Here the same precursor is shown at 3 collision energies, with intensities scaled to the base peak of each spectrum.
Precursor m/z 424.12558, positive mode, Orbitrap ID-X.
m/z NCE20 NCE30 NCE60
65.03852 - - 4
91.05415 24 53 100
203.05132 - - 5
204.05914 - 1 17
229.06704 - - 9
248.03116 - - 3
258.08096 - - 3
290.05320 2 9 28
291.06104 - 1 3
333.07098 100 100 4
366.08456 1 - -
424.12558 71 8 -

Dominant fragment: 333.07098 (C14H15N5OS2+) at low energy, 91.05415 (C7H7+) at high energy.
1. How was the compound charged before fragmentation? [M+H]+
2. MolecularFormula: C21H21N5OS2
3. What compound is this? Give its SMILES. O=C(C)CSc1nnc(-c2sc3nc(C)cc(C)c3c2N)n1Cc1ccccc1
